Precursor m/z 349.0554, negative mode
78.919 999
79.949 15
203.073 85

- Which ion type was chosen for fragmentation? [M-H]-
- Composition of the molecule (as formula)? C16H19BrN2O2
- Assign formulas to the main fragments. 78.919 Br-
- What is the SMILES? CN(CC(=O)Nc1ccccc1Br)C(=O)C1CC=CCC1
- What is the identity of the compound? N-(2-bromophenyl)-2-[1-(cyclohex-3-en-1-yl)-N-methylformamido]acetamide
- Instrument: Bruker timsTOF Pro 2
- CE: 40 eV
- Collision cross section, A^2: 173.8
